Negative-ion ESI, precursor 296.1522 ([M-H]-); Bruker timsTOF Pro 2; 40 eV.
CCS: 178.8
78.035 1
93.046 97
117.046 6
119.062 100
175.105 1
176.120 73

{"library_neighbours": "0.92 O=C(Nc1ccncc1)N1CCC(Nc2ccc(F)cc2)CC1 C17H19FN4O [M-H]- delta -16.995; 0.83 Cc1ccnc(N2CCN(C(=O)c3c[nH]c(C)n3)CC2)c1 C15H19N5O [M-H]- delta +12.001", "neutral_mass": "297.1590", "candidate_formulas": "C13H28FNOS2 (-0.5 ppm), C16H19N5O (+1.7 ppm), C8H23N7O3S (+3.9 ppm), C10H24ClN5O3 (+9.1 ppm); 20 CHNOPSFCl formulas within 10 ppm", "formula": "C16H19N5O", "fragments": "176.120 C10H14N3-, 119.062 C7H7N2-, 117.046 C7H5N2-, 93.046 C5H5N2-", "groups": "urea, pyridine, piperidine", "smiles": "O=C(Nc1ccncc1)N1CCC(Nc2cccnc2)CC1", "name": "4-[(pyridin-3-yl)amino]-N-(pyridin-4-yl)piperidine-1-carboxamide"}
